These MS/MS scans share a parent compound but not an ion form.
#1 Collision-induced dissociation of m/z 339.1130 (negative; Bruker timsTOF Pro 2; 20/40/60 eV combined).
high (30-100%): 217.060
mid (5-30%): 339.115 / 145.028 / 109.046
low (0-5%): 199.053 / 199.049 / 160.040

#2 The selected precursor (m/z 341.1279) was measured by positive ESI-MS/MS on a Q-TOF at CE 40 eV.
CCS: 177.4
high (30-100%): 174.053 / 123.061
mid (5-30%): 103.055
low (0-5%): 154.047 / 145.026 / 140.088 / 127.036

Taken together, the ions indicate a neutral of 340.1203 from 339.1130 as [M-H]-; 340.1206 from 341.1279 as [M+H]+.
1. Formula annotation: C17H16F4N2O
2. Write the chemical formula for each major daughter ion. from the [M-H]- precursor, 217.060 C9H8F3N2O-, 199.049 C9H6F3N2-, 109.046 C7H6F-
3. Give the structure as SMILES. O=C(CNc1cccc(C(F)(F)F)c1)NCCc1ccc(F)cc1
